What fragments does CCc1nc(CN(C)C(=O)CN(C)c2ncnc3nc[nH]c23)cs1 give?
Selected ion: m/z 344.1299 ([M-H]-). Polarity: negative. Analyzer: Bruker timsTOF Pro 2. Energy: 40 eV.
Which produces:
	117.021 = 7
	118.029 = 32
	132.044 = 3
	133.053 = 6
	144.031 = 4
	145.039 = 14
	146.047 = 10
	148.062 = 4
	155.064 = 4
	160.063 = 100
	173.035 = 51
	188.058 = 17
Ion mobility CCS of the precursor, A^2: 180.1
